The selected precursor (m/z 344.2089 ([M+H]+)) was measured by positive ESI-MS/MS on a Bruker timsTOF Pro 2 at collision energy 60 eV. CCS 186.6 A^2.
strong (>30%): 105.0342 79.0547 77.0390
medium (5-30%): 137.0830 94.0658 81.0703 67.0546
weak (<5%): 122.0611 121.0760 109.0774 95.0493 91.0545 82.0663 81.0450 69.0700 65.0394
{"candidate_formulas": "C10H27ClFN9O (+1.5 ppm), C18H25N5O2 (+2.3 ppm), C12H27F2N5O4 (-4.3 ppm); 28 CHNOPSFCl formulas within 10 ppm", "formula": "C18H25N5O2", "diagnostic_ions": "105.0342 = benzoyl, 77.0390 = phenyl", "rdbe": "9", "smiles": "CC(C)(O)CCn1nnc(C2(NC(=O)c3ccccc3)CCCC2)n1", "name": "N-{1-[2-(3-hydroxy-3-methylbutyl)-2H-1,2,3,4-tetrazol-5-yl]cyclopentyl}benzamide"}
